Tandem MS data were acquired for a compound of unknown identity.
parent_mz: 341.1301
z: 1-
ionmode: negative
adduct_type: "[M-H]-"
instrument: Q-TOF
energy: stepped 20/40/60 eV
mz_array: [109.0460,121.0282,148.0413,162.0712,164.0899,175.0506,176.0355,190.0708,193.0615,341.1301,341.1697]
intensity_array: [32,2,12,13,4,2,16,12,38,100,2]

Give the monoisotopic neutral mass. 342.1380
Write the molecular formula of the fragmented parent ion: C19H18FN2O3-
Main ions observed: 193.0615 C9H9N2O3-; 176.0355 C9H6NO3-; 109.0460 C7H6F-
Which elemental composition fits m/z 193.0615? C9H9N2O3-
Which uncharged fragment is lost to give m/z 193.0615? C10H9F
Top-ranked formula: C19H19FN2O3
Rings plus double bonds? 11
Which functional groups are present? urea; benzene ring; aryl fluoride
Inferred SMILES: O=C(NCc1ccc2c(c1)OCO2)NC1CCCc2cc(F)ccc21
What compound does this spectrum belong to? 3-[(1,3-dioxaindan-5-yl)methyl]-1-(6-fluoro-1,2,3,4-tetrahydronaphthalen-1-yl)urea
